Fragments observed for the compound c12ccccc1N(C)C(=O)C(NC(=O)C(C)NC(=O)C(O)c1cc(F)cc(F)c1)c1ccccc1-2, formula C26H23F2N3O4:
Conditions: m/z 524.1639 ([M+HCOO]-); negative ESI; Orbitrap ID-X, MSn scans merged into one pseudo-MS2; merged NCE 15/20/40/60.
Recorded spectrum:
30-100%: 478.1565 [C26H22F2N3O4-]. 5-30%: 240.0471,271.0891. 0-5%: 127.0512 [C5H7N2O2-],137.0208 [C8H3F2-],237.1028 [C15H13N2O-].
